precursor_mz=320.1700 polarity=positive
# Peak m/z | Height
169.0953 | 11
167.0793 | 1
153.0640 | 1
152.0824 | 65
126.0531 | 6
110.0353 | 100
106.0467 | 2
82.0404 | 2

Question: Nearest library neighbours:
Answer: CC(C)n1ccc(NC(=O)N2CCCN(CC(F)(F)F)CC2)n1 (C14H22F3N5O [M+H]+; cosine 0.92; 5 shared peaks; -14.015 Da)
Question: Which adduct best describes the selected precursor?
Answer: [M+H]+
Question: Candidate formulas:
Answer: C13H20F3N5O (+2.3 ppm), C10H22ClN9O (-2.7 ppm), C15H29NO2S2 (-3.9 ppm); 21 CHNOPSFCl formulas within 10 ppm
Question: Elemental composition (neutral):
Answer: C13H20F3N5O
Question: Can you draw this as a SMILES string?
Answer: C(CC)n1cc(NC(=O)N2CCN(CC(F)(F)F)CC2)cn1
Question: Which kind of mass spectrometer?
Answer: Bruker timsTOF Pro 2
Question: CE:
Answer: 40 eV
Question: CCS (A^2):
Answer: 180.9
